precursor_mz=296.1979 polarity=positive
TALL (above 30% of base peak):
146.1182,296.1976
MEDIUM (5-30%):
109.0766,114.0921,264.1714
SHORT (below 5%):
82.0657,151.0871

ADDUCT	[M+H]+
NEUTRAL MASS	295.1896
FORMULA	C15H25N3O3
FRAGMENTS	264.1714 C14H22N3O2+, 146.1182 C7H16NO2+, 114.0921 C6H12NO+, 109.0766 C6H9N2+
NEUTRAL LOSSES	CH4O (methanol) to 264.1714
SMILES	COCC1CC(OC)CN1C(=O)CCc1cnn(C)c1C
INSTRUMENT	Bruker timsTOF Pro 2
COLLISION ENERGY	20 eV
